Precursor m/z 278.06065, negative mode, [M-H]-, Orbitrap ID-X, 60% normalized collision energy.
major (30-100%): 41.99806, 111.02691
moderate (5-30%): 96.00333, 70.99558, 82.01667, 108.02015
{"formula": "C12H13N3O3S", "precursor_ion": "C12H12N3O3S-", "diagnostic_ions": "41.99806 = cyanate", "smiles": "Cc1cc(C(=O)Nc2cnn(CC(=O)O)c2)sc1C"}
